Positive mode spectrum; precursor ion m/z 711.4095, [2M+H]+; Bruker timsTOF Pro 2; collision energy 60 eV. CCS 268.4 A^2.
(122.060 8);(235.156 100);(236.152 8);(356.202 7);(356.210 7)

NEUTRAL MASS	355.2008
FORMULA	C19H25N5O2
FRAGMENTS	235.156 C12H19N4O+; 122.060 C7H8NO+
NAME	6-[1-(2-ethyl-1H-pyrrole-3-carbonyl)pyrrolidin-3-yl]-2-(pyrrolidin-1-yl)pyrimidin-4-ol
SMILES	CCc1[nH]ccc1C(=O)N1CCC(c2cc(O)nc(N3CCCC3)n2)C1
